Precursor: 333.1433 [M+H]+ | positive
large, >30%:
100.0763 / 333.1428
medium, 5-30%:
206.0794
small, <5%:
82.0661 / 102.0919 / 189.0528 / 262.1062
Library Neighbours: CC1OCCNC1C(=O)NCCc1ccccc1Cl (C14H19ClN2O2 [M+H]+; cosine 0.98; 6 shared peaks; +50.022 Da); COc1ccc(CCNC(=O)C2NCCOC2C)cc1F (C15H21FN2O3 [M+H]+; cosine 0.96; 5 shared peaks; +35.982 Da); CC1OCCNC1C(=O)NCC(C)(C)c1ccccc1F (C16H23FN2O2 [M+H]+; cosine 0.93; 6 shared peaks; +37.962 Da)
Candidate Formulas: C15H19F3N2O3 (+3.8 ppm), C18H24N2S2 (-6.2 ppm), C15H22ClF5 (+9.0 ppm); 62 CHNOPSFCl formulas within 10 ppm
Formula: C15H19F3N2O3
Fragments: 206.0794 C9H11F3NO+; 100.0763 C5H10NO+
Rdbe: 6
Groups: amide, secondary amine, benzene ring, morpholine, trifluoromethyl
Smiles: CC1OCCNC1C(=O)NCCc1ccccc1OC(F)(F)F
Instrument: Bruker timsTOF Pro 2
Collision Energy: 20 eV
